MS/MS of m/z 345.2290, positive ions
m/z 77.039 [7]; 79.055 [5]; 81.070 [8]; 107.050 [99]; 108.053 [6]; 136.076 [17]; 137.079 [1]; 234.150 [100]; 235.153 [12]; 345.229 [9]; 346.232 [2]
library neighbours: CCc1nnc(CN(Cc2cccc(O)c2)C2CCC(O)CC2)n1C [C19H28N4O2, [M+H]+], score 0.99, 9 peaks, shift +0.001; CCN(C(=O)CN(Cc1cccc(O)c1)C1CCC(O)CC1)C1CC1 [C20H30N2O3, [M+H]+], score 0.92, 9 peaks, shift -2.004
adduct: [M+H]+
neutral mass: 344.2212
formula: C19H28N4O2
fragments: 234.150 C14H20NO2+; 136.076 C8H10NO+; 107.050 C7H7O+; 81.070 C6H9+; 79.055 C6H7+; 77.039 C6H5+
smiles: CCn1c(C)nnc1CN(Cc1cccc(O)c1)C1CCC(O)CC1
instrument: Bruker timsTOF Pro 2
collision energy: stepped 20/40/60 eV
ccs: 184.9
